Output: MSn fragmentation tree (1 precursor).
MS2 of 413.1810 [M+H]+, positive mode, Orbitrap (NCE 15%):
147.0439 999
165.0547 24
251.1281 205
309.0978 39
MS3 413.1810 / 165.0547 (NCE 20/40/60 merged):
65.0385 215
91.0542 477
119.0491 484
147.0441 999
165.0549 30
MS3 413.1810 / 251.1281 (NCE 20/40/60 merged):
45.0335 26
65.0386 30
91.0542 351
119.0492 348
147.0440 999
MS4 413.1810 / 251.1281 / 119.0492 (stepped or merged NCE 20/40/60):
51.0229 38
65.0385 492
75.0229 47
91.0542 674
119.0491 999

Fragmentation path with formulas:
C20H29O9+, minus C11H20O6 gives C9H9O3+
C20H29O9+, minus C6H10O5 gives C14H19O4+, minus C6H12O3 gives C8H7O+
What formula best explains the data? C20H28O9. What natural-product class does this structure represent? Shikimates and Phenylpropanoids > Phenylpropanoids (C6-C3) > Cinnamic acids and derivatives. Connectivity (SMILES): CC(CC(C)OC1OC(CO)C(O)C(O)C1O)OC(=O)C=Cc1ccc(O)cc1.
